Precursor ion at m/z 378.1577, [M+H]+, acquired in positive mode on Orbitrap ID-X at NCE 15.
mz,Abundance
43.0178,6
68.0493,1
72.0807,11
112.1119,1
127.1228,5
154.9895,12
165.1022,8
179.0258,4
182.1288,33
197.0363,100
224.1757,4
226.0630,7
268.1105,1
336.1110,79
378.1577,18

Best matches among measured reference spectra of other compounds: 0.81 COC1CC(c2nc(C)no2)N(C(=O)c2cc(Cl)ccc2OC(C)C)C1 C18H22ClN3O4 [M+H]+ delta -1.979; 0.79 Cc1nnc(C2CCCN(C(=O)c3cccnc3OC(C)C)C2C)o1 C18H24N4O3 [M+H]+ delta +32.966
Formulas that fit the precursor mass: C19H24ClN3O3 (-0.5 ppm), C11H24N9O2PS (-1.9 ppm), C15H22F3N5OS (+1.9 ppm); 46 CHNOPSFCl formulas within 5 ppm
Predicted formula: C19H24ClN3O3
Give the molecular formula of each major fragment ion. 336.1110 C16H19ClN3O3+, 226.0630 C11H13ClNO2+, 197.0363 C10H10ClO2+, 182.1288 C9H16N3O+, 165.1022 C9H13N2O+, 154.9895 C7H4ClO2+, 72.0807 C4H10N+, 43.0178 C2H3O+
What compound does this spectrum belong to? 5-chloro-N-[1-(3-cyclopropyl-1,2,4-oxadiazol-5-yl)-2-methylpropyl]-2-(propan-2-yloxy)benzamide
Structure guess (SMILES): CC(C)Oc1ccc(Cl)cc1C(=O)NC(c1nc(C2CC2)no1)C(C)C
